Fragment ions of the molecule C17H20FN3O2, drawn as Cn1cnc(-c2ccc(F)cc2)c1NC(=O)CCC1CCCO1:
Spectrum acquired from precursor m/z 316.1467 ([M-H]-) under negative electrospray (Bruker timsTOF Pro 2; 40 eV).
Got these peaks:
175.0543 (27), 176.0630 (79), 188.0618 (7), 190.0791 (100), 202.0416 (20), 213.0710 (4), 216.0577 (23), 286.1351 (4), 298.1376 (14), 316.1481 (26)
CCS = 175.8
